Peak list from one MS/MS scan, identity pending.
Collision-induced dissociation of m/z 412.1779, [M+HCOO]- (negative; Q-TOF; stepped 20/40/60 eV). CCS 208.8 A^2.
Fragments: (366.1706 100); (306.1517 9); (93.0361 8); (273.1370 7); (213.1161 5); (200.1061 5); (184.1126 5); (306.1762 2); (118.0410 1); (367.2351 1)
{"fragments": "366.1706 C22H24NO4-; 306.1517 C20H20NO2-; 213.1161 C14H15NO-; 200.1061 C13H14NO-; 184.1126 C13H14N-; 93.0361 C6H5O-", "neutral_losses": "CH2O2 (formic acid from the adduct) to 366.1706", "formula": "C22H25NO4", "groups": "ester; amide; methoxy; benzene ring", "smiles": "COC(=O)C1(NC(=O)c2ccc(COc3ccccc3)cc2)CCCCC1"}
